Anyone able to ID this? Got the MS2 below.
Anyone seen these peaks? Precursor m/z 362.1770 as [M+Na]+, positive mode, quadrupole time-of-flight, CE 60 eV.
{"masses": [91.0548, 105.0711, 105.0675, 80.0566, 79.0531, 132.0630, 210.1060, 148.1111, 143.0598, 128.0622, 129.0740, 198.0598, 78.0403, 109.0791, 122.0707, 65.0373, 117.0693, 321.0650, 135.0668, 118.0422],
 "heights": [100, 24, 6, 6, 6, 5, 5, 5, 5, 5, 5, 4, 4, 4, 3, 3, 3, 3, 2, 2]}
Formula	C18H29NO3S
Name	N-(2-ethyl-1-phenylbutyl)-1-(oxan-4-yl)methanesulfonamide
Smiles	O=S(=O)(CC1CCOCC1)NC(c1ccccc1)C(CC)CC
